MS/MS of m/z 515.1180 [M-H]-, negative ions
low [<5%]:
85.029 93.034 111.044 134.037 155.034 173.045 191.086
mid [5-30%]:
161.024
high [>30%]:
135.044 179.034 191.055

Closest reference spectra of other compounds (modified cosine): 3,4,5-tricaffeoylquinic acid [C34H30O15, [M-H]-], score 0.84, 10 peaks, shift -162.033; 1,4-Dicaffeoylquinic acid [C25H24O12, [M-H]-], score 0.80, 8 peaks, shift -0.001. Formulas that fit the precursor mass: C21H25F5O7S (+2.2 ppm), C25H24O12 (-2.9 ppm), C27H21ClF4N2O2 (+4.9 ppm); 284 CHNOPSFCl formulas within 5 ppm. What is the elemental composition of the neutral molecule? C25H24O12. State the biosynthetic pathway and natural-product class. Shikimates and Phenylpropanoids; Phenylpropanoids (C6-C3); Cinnamic acids and derivatives. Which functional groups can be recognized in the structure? carboxylic acid; ester; phenol; alcohol; benzene ring. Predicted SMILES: O=C(C=Cc1ccc(O)c(O)c1)OC1CC(O)(C(=O)O)CC(OC(=O)C=Cc2ccc(O)c(O)c2)C1O. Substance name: Dicaffeoylquinic acid. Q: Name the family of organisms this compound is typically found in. Asteraceae. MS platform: Orbitrap ID-X. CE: NCE 60.
